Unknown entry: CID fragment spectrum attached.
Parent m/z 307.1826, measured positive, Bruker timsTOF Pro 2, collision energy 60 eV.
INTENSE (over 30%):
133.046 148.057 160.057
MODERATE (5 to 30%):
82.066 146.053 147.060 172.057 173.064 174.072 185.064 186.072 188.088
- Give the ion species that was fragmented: [M+H]+
- What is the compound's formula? C17H23FN2O2
- In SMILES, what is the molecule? COC(CN1CCC(c2c[nH]c3cc(F)ccc23)CC1)OC
